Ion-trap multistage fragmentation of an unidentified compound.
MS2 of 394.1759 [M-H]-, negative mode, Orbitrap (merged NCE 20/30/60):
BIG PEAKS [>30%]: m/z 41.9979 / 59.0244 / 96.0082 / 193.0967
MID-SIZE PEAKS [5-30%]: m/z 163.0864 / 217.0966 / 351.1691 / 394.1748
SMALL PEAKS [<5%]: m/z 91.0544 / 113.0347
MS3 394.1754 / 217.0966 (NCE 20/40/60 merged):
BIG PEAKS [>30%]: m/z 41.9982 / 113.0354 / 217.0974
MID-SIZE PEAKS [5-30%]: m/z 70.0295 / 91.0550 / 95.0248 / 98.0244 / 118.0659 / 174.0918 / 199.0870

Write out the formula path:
C22H24N3O4-, minus C10H11NO2 gives C12H13N2O2-
Best-fit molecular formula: C22H25N3O4
In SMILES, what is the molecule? O=C(CC1NC(=O)N(CCc2ccccc2)C1=O)NC(CO)Cc1ccccc1
